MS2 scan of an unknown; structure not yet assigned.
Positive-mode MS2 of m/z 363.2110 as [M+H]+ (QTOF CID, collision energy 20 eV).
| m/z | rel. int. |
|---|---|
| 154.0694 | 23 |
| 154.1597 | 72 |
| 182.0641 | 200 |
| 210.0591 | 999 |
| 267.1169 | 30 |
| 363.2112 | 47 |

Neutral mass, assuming [M+H]+: 363.2110 - 1.0073 = 362.2037 Da.
Formula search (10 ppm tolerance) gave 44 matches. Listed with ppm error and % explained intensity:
C20H30N2O2S +2.6 ppm, 100%
C12H26N8O5 +3.1 ppm, 100%
C15H31ClN6S +4.9 ppm, 100%
Coverage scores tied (C20H30N2O2S, C12H26N8O5); formula set to C20H30N2O2S (+2.6 ppm, RDBE 7).
Given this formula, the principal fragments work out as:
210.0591 C10H12NO2S+, loss of C10H19N
182.0641 C9H12NOS+, loss of C11H19NO
154.1597 C10H20N+, loss of C10H11NO2S
Portions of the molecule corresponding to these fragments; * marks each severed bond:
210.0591 *C(=O)Cn1c2c(sc1=O)CCCCC2
182.0641 *Cn1c2c(sc1=O)CCCCC2
154.1597 *N(C1CCC(C)CC1)C1CC1
Identity: N-cyclopropyl-N-(4-methylcyclohexyl)-2-{2-oxo-2H,3H,4H,5H,6H,7H,8H-cyclohepta[d][1,3]thiazol-3-yl}acetamide, C20H30N2O2S, structure CC1CCC(N(C(=O)Cn2c3c(sc2=O)CCCCC3)C2CC2)CC1.
